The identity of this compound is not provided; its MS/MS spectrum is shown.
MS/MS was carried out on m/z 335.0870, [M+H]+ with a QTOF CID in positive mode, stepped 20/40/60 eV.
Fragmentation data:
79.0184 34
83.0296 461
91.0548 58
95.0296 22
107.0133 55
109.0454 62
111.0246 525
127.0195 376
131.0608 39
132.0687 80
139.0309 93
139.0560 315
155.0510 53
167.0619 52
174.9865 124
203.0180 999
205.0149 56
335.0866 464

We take [M+H]+, so the intact neutral weighs 335.0870 - 1.0073 = 334.0797 Da.
formula_candidates=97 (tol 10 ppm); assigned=C16H15FN2O3S; error=+2.9 ppm; rdbe=10
Fragment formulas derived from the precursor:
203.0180 C8H8FO3S+, loss of C8H8N2
174.9865 C6H4FO3S+, loss of C10H12N2
139.0560 C8H8FO+, loss of C8H8N2O2S
132.0687 C8H8N2+, loss of C8H8FO3S
111.0246 C6H4FO+, loss of C10H12N2O2S
109.0454 C7H6F+, loss of C9H10N2O3S; fluorobenzyl
83.0296 C5H4F+, loss of C11H12N2O3S
Which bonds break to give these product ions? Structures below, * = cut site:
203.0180 *S(=O)(=O)c1ccc(F)c(OCC)c1
174.9865 *Oc1cc(S(*)(=O)=O)ccc1F
139.0560 *c1ccc(F)c(OCC)c1
132.0687 *n1c(C)nc2ccccc21
Best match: CCOc1cc(S(=O)(=O)n2c(C)nc3ccccc32)ccc1F [C16H15FN2O3S]
